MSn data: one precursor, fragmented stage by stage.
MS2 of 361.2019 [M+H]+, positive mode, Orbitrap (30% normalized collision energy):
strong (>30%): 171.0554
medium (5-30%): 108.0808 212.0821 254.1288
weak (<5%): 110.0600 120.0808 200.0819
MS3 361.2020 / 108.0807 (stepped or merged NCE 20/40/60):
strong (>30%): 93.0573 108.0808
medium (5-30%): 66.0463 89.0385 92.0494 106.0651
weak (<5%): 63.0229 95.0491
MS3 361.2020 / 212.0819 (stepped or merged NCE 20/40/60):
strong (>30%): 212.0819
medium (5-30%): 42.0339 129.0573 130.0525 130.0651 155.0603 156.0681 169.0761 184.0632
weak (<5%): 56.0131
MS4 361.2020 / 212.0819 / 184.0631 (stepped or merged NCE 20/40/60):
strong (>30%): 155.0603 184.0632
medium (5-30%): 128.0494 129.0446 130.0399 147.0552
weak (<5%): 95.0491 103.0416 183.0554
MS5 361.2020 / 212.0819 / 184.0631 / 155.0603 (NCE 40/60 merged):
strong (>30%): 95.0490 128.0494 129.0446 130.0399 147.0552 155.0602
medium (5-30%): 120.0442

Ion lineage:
C22H25N4O+, minus C15H15N3O gives C7H10N+
C22H25N4O+, minus C10H15N gives C12H10N3O+, minus CH2N gives C11H8N2O+, minus CHO gives C10H7N2+
1. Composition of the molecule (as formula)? C22H24N4O
2. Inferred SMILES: CN(c1ccccc1)C1CCN(C(=O)c2ccnn2-c2ccccc2)CC1
